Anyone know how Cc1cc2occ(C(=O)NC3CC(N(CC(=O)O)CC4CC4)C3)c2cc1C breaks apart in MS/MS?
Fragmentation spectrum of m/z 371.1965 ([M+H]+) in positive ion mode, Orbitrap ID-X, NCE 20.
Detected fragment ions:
moz: 55.0542; intensity: 27; ann: C4H7+ | moz: 125.0710; intensity: 24; ann: C6H9N2O+ | moz: 128.0707; intensity: 73; ann: C6H10NO2+ | moz: 130.0863; intensity: 35; ann: C6H12NO2+ | moz: 159.0806; intensity: 23 | moz: 173.0600; intensity: 513; ann: C11H9O2+ | moz: 182.1179; intensity: 71; ann: C10H16NO2+ | moz: 201.1277; intensity: 26 | moz: 227.1072; intensity: 28; ann: C15H15O2+ | moz: 242.1179; intensity: 1000; ann: C15H16NO2+ | moz: 317.1501; intensity: 165; ann: C17H21N2O4+ | moz: 325.1915; intensity: 25; ann: C20H25N2O2+ | moz: 371.1966; intensity: 480; ann: C21H27N2O4+
